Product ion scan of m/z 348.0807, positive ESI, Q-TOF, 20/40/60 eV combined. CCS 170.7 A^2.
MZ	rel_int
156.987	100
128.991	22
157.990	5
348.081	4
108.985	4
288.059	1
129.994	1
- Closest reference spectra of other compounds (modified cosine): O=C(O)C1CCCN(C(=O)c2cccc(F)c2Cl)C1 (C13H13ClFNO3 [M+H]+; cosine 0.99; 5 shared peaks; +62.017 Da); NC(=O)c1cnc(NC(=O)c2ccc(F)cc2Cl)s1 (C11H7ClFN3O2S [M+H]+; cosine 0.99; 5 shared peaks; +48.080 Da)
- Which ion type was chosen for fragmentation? [M+H]+
- Formula: C18H15ClFNO3
- Which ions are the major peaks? 156.987 C7H3ClFO+, 128.991 C6H3ClF+
- Which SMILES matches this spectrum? COC(=O)C1CCN(C(=O)c2ccc(F)cc2Cl)c2ccccc21
